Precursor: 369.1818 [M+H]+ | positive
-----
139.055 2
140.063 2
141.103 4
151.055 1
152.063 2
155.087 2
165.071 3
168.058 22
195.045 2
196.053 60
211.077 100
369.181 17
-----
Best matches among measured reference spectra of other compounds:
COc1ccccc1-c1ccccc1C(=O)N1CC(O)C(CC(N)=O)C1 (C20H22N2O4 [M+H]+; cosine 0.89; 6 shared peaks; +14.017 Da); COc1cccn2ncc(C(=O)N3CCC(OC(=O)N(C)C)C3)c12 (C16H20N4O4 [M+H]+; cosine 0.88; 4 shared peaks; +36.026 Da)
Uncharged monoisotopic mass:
368.1736
Deduce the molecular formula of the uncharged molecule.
C21H24N2O4
MS2 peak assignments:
211.077 C14H11O2+; 196.053 C13H8O2+; 168.058 C12H8O+
Detected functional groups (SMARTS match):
amide, alcohol, methoxy, benzene ring, pyrrolidine
Name:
rac-2-[(3R,4S)-4-hydroxy-1-{2'-methoxy-[1,1'-biphenyl]-2-carbonyl}pyrrolidin-3-yl]-N-methylacetamide
Structure, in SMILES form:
CNC(=O)CC1CN(C(=O)c2ccccc2-c2ccccc2OC)CC1O
Instrument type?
Bruker timsTOF Pro 2
Energy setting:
stepped 20/40/60 eV
CCS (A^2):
185.3
